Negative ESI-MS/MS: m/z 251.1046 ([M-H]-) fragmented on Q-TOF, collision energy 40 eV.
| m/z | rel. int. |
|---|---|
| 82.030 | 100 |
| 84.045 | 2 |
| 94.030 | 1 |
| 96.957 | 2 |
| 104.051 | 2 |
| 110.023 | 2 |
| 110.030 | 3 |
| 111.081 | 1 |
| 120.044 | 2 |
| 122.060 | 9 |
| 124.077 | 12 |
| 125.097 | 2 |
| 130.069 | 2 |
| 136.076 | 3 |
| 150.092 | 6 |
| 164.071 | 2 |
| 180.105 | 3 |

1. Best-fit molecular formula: C12H16N2O4
2. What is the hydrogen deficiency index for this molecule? 6
3. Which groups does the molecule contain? carboxylic acid; amide; piperidine
4. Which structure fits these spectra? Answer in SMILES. C1CCN(C(=O)c2ocnc2C)C(C(=O)O)C1C
